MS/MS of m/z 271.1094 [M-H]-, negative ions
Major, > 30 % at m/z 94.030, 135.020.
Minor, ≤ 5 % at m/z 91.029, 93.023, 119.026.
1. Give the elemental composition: C15H16N2O3
2. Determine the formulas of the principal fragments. 135.020 C6H3N2O2-; 94.030 C5H4NO-; 91.029 C5H3N2-
3. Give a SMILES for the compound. CCOc1ccc(CNC(=O)c2ccc(O)nc2)cc1
4. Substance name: N-[(4-ethoxyphenyl)methyl]-6-hydroxypyridine-3-carboxamide
5. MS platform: Bruker timsTOF Pro 2
6. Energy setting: 40 eV
7. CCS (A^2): 177.7
